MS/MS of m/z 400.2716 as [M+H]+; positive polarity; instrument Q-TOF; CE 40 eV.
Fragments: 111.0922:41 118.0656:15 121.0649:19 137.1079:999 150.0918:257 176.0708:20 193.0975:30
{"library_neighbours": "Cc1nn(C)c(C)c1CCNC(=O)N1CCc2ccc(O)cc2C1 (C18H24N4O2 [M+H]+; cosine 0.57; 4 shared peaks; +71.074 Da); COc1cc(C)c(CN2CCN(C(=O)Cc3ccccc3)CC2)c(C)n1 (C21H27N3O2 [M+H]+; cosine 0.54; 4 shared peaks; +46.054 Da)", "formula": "C22H33N5O2", "rdbe": "9", "smiles": "COc1ccc(C(CNC(=O)NC(C)c2c(C)nn(C)c2C)N2CCCC2)cc1", "name": "1-[2-(4-methoxyphenyl)-2-(pyrrolidin-1-yl)ethyl]-3-[1-(1,3,5-trimethyl-1H-pyrazol-4-yl)ethyl]urea"}
